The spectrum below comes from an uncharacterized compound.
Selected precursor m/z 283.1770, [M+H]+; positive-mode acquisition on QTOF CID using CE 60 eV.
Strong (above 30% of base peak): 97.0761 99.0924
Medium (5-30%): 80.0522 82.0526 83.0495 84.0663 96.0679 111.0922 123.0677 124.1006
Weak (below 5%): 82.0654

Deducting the [M+H]+ adduct from the precursor gives 283.1770 - 1.0073 = 282.1697 Da.
Candidate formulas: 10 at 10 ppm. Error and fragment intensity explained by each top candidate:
C13H22N4O3 +1.9 ppm, 98%
C10H23FN4O4 -2.2 ppm, 41%
C11H24F2N4S +2.7 ppm, 97%
C11H19FN8 -6.9 ppm, 98%
C13H22F4N2 -7.8 ppm, 89%
Fragment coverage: C13H22N4O3 equals C11H19FN8. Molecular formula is C13H22N4O3 (+1.9 ppm, RDBE 5).
What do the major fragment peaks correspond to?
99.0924 C5H11N2+, loss of C8H12N2O3
97.0761 C5H9N2+, loss of C8H14N2O3
96.0679 C5H8N2+, loss of C8H15N2O3
83.0495 C5H7O+, loss of C8H16N4O2
82.0526 C4H6N2+, loss of C9H17N2O3
Give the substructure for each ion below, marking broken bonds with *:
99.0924 *C1CN(*)CCN1C
97.0761 *C1CN(*)CCN1C
96.0679 *C1CN(*)CCN1C
83.0495 *C(=O)CC(*)(C)C
Identified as Cc1noc(C2CN(C(=O)CC(C)(C)O)CCN2C)n1 (molecular formula C13H22N4O3).
